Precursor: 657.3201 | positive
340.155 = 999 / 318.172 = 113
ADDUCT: [2M+Na]+
NEUTRAL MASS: 317.1652
FORMULA: C16H20FN5O
FRAGMENTS: 340.155 C16H20FN5NaO+
INSTRUMENT: Bruker timsTOF Pro 2
COLLISION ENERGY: 20 eV
CCS: 251.3
